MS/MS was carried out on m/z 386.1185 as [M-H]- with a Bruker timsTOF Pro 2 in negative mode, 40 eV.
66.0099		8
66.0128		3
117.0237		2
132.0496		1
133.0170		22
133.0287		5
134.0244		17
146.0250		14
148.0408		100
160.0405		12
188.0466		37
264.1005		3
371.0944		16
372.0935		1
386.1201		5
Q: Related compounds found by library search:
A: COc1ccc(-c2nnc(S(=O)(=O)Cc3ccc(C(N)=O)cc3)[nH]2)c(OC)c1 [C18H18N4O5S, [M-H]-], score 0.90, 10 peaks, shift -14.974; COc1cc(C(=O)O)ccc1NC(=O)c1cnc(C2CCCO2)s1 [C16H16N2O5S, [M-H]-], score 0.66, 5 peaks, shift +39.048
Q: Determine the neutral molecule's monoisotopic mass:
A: 387.1253
Q: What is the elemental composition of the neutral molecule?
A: C19H21N3O4S
Q: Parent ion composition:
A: C19H20N3O4S-
Q: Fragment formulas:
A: 371.0944 C18H17N3O4S-, 188.0466 C9H6N3O2-, 66.0099 C2N3-
Q: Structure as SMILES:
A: COc1ccc(-c2nnc(S(=O)(=O)Cc3cc(C)cc(C)c3)[nH]2)c(OC)c1
